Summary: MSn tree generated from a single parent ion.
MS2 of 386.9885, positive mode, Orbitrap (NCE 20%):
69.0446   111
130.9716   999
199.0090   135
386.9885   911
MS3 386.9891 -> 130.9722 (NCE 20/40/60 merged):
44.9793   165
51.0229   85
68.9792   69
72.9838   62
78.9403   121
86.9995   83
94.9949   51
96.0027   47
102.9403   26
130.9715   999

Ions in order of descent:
C16H14Cl3N2OS+ -(C11H10Cl2N2O)-> C5H4ClS+
adduct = [M+H]+
formula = C16H13Cl3N2OS
class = Benzene and substituted derivatives / Benzylethers
name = Tioconazole
smiles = Clc1ccc(C(Cn2ccnc2)OCc2ccsc2Cl)c(Cl)c1
